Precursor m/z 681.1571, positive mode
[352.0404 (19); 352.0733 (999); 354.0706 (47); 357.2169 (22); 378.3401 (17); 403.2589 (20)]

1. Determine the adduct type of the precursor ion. [2M+Na]+
2. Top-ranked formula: C15H17ClFNO4
3. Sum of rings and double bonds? 7
4. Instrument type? Bruker timsTOF Pro 2
5. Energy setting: 40 eV
6. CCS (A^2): 252.2
